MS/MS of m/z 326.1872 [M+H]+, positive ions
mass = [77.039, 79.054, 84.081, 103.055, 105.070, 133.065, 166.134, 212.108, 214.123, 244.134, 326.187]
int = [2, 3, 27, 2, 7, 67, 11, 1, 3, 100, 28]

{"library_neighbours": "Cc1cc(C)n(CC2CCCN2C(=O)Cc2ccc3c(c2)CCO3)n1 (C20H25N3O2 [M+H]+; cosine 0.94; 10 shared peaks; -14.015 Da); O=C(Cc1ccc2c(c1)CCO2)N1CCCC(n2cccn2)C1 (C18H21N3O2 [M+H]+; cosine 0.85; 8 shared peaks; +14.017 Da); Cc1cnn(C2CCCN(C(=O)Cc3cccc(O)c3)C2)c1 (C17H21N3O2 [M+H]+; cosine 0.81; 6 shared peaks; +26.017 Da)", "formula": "C19H23N3O2", "fragments": "244.134 C15H18NO2+, 133.065 C9H9O+, 84.081 C5H10N+", "diagnostic_ions": "77.039 = phenyl", "name": "2-(2,3-dihydro-1-benzofuran-5-yl)-1-{2-[(4-methyl-1H-pyrazol-1-yl)methyl]pyrrolidin-1-yl}ethan-1-one", "smiles": "Cc1cnn(CC2CCCN2C(=O)Cc2ccc3c(c2)CCO3)c1", "instrument": "Bruker timsTOF Pro 2", "collision_energy": "20/40/60 eV combined", "ccs": "181.6"}
